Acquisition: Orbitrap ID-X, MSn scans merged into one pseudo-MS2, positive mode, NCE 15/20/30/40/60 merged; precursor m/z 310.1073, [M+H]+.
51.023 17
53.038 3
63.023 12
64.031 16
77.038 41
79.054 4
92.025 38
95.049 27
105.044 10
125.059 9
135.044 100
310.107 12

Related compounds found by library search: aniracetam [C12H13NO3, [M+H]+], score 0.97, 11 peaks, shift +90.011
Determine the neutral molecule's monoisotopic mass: 309.1001
Which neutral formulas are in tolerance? C10H16F5NO4 (+0.2 ppm), C18H15NO4 (-0.3 ppm), C15H16FNO5 (-4.0 ppm), C7H18ClF2N5O4 (-4.9 ppm); 26 CHNOPSFCl formulas within 5 ppm
Determine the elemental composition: C18H15NO4
The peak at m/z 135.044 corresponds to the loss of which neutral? C10H9NO2
Resolved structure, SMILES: COc1ccc(C(=O)Oc2cc(=O)n(C)c3ccccc23)cc1
